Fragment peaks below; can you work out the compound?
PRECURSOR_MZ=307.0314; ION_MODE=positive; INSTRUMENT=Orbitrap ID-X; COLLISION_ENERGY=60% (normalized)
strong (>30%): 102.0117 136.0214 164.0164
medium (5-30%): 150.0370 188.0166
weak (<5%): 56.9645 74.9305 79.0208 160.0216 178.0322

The [M+H]+ assignment implies a neutral mass of 307.0314 - 1.0073 = 306.0241 Da.
The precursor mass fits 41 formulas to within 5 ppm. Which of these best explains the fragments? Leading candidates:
C10H12FN2O4PS +0.6 ppm, 99%
C12H10N4O2S2 -1.3 ppm, 99%
C9H8F2N4O4S +2.3 ppm, 99%
Candidate C12H10N4O2S2 preferred (-1.3 ppm, RDBE 10); candidates such as C9H8F2N4O4S achieve the same coverage only with more heteroatom kinds.
Diagnostic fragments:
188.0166 C10H6NOS+, loss of C2H5N3OS
164.0164 C8H6NOS+, loss of C4H5N3OS
160.0216 C9H6NS+, loss of C3H5N3O2S
150.0370 C8H8NS+, loss of C4H3N3O2S
136.0214 C7H6NS+, loss of C5H5N3O2S
102.0117 C2H4N3S+, loss of C10H7NO2S
Note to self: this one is O=C(CC1Sc2ccccc2NC1=O)Nc1nncs1, C12H10N4O2S2.
